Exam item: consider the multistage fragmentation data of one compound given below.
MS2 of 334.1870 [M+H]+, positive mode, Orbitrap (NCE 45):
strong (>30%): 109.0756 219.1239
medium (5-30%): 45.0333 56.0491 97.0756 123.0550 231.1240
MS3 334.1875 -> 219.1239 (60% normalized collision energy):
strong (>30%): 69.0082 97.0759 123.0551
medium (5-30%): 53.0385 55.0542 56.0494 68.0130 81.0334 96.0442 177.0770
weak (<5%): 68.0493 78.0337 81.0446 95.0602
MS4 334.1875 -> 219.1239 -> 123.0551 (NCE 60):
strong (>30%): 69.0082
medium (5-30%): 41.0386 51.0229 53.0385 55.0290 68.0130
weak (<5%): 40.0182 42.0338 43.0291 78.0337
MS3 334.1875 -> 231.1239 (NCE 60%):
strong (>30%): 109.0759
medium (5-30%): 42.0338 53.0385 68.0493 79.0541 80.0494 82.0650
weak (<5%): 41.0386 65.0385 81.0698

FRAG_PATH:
C16H24N5O3+ -(C5H9NO2)-> C11H15N4O+ -(C5H8N2)-> C6H7N2O+
C16H24N5O3+ -(C4H9NO2)-> C12H15N4O+
1. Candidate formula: C16H23N5O3
2. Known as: 2-(2-(3,5-dimethyl-1H-pyrazol-1-yl)-4-ethyl-6-oxopyrimidin-1(6H)-yl)-N-(2-methoxyethyl)acetamide
3. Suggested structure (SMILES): CCc1cc(=O)n(CC(=O)NCCOC)c(-n2nc(C)cc2C)n1
